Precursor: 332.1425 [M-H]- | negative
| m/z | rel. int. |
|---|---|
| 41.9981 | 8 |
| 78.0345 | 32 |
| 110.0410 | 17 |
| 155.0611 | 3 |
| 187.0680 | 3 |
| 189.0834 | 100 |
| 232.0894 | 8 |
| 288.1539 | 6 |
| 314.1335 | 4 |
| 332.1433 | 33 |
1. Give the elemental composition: C17H20FN3O3
2. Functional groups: carboxylic acid; amide; benzene ring; pyrazole; aryl fluoride
3. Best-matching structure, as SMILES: CCc1c(C(=O)NCC(C)CC(=O)O)cnn1-c1ccc(F)cc1
4. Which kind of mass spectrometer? Orbitrap ID-X
5. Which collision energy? NCE 30
